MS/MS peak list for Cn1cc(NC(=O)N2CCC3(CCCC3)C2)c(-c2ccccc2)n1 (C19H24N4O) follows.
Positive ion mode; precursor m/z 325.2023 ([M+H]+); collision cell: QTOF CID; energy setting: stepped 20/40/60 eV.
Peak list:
above 30% of base peak: 200.0828	325.2029
5-30%: 126.1283	167.0486	182.0721
below 5%: 132.0452	159.0564	183.0683
